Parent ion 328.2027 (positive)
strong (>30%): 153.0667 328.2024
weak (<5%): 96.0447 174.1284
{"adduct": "[M+H]+", "neutral_mass": "327.1947", "formula": "C19H25N3O2", "smiles": "Cn1cc(CN2CCCCC2Cc2ccccc2)c(=O)n(C)c1=O", "instrument": "Bruker timsTOF Pro 2", "collision_energy": "20 eV", "ccs": "175.3"}
